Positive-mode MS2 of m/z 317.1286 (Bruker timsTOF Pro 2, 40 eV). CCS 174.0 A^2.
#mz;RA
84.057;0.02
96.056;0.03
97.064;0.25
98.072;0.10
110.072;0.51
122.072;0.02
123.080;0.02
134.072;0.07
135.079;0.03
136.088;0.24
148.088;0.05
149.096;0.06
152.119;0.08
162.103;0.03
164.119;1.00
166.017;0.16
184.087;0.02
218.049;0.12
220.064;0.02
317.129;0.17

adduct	[M+H]+
precursor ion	C15H18ClN6+
fragments	218.049 C11H9ClN3+, 166.017 C7H5ClN3+, 164.119 C9H14N3+, 152.119 C8H14N3+, 136.088 C7H10N3+, 110.072 C5H8N3+, 98.072 C4H8N3+, 97.064 C4H7N3+
formula	C15H17ClN6
smiles	Cn1cnnc1CC1CCN(c2ncc(C#N)cc2Cl)CC1
